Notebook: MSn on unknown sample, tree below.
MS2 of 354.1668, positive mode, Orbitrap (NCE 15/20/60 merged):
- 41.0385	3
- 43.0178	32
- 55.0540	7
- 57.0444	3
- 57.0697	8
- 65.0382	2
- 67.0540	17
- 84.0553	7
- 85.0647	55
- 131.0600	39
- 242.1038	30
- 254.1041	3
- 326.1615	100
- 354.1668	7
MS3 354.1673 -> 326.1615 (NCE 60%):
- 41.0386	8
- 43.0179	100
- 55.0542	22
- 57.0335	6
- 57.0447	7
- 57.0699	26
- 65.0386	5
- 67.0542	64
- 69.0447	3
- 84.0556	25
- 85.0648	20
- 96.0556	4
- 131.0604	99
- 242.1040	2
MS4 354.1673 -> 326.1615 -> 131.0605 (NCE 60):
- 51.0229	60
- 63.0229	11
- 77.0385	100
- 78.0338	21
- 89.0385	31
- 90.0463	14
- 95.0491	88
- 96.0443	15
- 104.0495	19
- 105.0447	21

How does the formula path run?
C17H20N7O2+ -(N2)-> C17H20N5O2+ -(C9H13N3O2)-> C8H7N2+
State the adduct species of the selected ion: [M+H]+
Which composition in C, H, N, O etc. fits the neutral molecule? C17H19N7O2
Annotated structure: O=C(Cc1ccc(-n2cnnn2)cc1)Nc1cnn(CC2CCCO2)c1
